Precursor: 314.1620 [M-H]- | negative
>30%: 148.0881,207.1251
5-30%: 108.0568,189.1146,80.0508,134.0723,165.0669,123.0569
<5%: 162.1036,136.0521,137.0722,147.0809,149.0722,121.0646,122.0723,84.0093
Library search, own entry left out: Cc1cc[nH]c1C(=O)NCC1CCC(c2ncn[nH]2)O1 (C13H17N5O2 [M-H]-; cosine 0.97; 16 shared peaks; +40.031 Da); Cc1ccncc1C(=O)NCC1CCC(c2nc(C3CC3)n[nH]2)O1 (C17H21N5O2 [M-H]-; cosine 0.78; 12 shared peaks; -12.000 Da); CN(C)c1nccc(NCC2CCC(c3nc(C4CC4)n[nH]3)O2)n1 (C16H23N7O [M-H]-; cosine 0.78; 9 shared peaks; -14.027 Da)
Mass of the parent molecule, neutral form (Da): 315.1695
Formula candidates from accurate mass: C16H21N5O2 (-0.8 ppm), C11H24F3N5S (-3.7 ppm), C10H23F2N5O4 (-8.0 ppm); 22 CHNOPSFCl formulas within 10 ppm
Molecular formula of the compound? C16H21N5O2
Determine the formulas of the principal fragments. 207.1251 C10H15N4O-, 148.0881 C8H10N3-, 108.0568 C5H6N3-
Determine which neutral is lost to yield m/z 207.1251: C6H5NO
Canonical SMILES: Cc1cc[nH]c1C(=O)NCC1CCC(c2nc(C3CC3)n[nH]2)O1
Instrument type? Bruker timsTOF Pro 2
Energy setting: 40 eV
CCS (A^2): 177.4
